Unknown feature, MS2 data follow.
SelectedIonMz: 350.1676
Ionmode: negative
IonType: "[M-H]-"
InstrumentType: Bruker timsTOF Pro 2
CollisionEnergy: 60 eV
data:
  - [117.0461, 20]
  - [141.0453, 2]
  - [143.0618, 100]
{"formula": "C21H22FN3O", "groups": "amide; benzene ring; imidazole; aryl fluoride", "smiles": "CC(NC(=O)C1(c2ccc(F)cc2)CCCC1)c1nc2ccccc2[nH]1"}
